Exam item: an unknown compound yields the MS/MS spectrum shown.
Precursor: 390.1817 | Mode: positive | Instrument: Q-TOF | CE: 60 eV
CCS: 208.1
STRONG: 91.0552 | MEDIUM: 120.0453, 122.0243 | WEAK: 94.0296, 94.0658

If [M+H]+ is correct, the neutral compound is 390.1817 - 1.0073 = 389.1744 Da.
Even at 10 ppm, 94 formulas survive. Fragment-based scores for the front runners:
C16H23N9OS -0.5 ppm, 100%
C10H22F3N9O4 -0.7 ppm, 100%
C23H23N3O3 +1.2 ppm, 100%
Rather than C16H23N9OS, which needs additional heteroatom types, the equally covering C23H23N3O3 is selected (+1.2 ppm, RDBE 14).
Interpreting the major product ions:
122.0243 C6H4NO2+, loss of C17H20N2O
120.0453 C7H6NO+, loss of C16H18N2O2
91.0552 C7H7+, loss of C16H17N3O3; benzyl/tropylium
Putative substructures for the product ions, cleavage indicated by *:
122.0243 *C(=O)c1ccc(=O)[nH]c1
91.0552 *C(*)c1ccccc1
The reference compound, CCCC(NC(=O)c1ccc(NC(=O)c2ccc(=O)[nH]c2)cc1)c1ccccc1, has the formula C23H23N3O3.
